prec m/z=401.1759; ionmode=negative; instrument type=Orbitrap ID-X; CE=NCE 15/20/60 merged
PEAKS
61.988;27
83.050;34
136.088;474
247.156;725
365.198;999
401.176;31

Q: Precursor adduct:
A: [M+Cl]-
Q: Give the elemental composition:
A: C21H26N4O2
Q: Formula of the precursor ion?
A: C21H26ClN4O2-
Q: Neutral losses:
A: ClH (hydrogen chloride) to 365.198
Q: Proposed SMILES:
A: Cn1nc2c(c1NC(=O)C1CCCN(C(=O)Cc3ccccc3)C1)CCC2
